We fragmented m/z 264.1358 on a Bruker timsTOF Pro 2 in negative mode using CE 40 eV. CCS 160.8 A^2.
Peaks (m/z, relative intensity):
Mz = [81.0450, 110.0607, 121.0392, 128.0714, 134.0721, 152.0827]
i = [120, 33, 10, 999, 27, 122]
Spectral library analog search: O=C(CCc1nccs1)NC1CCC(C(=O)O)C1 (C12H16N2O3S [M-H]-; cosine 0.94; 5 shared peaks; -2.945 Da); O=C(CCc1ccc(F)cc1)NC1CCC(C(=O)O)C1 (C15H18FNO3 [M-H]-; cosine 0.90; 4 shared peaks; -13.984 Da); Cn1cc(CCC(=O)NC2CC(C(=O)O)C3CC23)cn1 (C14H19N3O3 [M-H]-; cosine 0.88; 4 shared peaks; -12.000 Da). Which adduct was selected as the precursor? [M-H]-. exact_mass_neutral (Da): 265.1426. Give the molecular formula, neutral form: C13H19N3O3. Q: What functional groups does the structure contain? carboxylic acid; amide; pyrazole. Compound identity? rac-(1R,2S)-2-[3-(1-methyl-1H-pyrazol-4-yl)propanamido]cyclopentane-1-carboxylic acid. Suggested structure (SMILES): Cn1cc(CCC(=O)NC2CCCC2C(=O)O)cn1.
